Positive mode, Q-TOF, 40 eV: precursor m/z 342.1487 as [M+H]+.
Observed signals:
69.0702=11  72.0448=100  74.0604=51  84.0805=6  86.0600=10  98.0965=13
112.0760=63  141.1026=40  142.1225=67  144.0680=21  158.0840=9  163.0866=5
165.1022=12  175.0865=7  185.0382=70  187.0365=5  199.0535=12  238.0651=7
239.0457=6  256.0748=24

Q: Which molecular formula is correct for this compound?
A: C15H23N3O4S
Q: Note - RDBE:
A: 6
Q: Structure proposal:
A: CCC1(C)COCCN1CC(=O)Nc1ccc(S(N)(=O)=O)cc1
